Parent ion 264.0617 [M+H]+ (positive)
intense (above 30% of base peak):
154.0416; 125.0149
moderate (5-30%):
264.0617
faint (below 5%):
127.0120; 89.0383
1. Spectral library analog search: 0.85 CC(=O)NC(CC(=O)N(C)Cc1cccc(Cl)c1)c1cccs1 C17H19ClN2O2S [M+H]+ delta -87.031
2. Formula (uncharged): C14H14ClNS
3. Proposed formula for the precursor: C14H15ClNS+
4. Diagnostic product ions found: 125.0149 = chlorobenzyl
5. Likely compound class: Thienopyridines
6. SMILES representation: c1cccc(CN2CCc3sccc3C2)c1Cl
7. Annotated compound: ticlopidine
8. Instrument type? Orbitrap ID-X
9. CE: NCE 20/30/60 merged
